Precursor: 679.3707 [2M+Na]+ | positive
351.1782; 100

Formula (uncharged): C18H24N4O2. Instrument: Bruker timsTOF Pro 2. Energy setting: 20 eV. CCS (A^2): 268.8.
